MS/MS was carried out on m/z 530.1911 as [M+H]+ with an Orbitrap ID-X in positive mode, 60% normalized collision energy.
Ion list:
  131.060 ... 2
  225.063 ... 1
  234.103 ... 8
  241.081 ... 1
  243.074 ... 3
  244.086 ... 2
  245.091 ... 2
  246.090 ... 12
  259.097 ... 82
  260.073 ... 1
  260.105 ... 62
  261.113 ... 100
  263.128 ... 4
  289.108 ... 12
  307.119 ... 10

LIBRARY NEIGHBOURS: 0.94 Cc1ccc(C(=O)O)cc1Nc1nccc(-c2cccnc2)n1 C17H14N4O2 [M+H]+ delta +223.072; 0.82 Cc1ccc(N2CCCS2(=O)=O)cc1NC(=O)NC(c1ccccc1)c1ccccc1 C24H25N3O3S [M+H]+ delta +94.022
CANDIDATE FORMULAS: C28H22F3N7O (+0.1 ppm), C18H37ClN7O3PS2 (+2.4 ppm), C17H33F2NO15 (+3.8 ppm); 206 CHNOPSFCl formulas within 5 ppm
FORMULA: C28H22F3N7O
PRECURSOR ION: C28H23F3N7O+
FRAGMENTS: 289.108 C17H13N4O+; 263.128 C16H15N4+; 261.113 C16H13N4+; 259.097 C16H11N4+
CLASS: Anilides
NAME: Nilotinib
SMILES: FC(F)(F)c1cc(NC(=O)c2ccc(C)c(Nc3nccc(-c4cccnc4)n3)c2)cc(-n2cnc(C)c2)c1
